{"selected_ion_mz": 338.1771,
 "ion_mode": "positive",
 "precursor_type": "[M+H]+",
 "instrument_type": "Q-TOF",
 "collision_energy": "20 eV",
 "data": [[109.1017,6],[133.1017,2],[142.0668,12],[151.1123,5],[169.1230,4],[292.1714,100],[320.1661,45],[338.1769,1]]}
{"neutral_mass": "337.1689", "formula": "C18H24FNO4", "fragments": "320.1661 C18H23FNO3+; 292.1714 C17H23FNO2+; 142.0668 C7H9FNO+", "neutral_losses": "H2O (water) to 320.1661; CH2O2 (formic acid (or H2O + CO)) to 292.1714", "smiles": "COc1cc(F)cc(NC(=O)C(C)(CC(=O)O)C2CCCCC2)c1"}
